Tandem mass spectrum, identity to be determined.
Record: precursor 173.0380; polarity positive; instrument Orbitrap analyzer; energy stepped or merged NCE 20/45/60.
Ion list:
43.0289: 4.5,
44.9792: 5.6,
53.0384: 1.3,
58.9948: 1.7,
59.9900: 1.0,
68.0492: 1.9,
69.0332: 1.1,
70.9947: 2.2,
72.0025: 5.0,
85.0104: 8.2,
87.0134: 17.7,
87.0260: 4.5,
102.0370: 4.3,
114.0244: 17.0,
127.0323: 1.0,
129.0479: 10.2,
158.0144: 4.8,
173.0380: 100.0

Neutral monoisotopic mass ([M+H]+): 173.0380 - 1.0073 = 172.0307 Da
Considering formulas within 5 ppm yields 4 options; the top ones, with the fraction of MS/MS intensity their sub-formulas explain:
C6H8N2O2S +0.4 ppm, 100%
C4H2F2N6 -1.0 ppm, 10%
C5H10ClFO3 +2.8 ppm, 6%
C4H10FO4P +3.8 ppm, 0%
The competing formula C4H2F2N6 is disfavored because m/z 114.0244, explained by C6H8N2O2S as C4H6N2S+, is not a subformula ion of it.
Looks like C6H8N2O2S is the answer: fragments fit, +0.4 ppm, RDBE 4.
So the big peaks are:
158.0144 C5H6N2O2S+, loss of a methyl radical (CH3)
129.0479 C5H9N2S+, loss of carbon dioxide (CO2)
114.0244 C4H6N2S+, loss of C2H3O2
What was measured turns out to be CCc1nc(N)sc1C(=O)O, i.e. C6H8N2O2S.
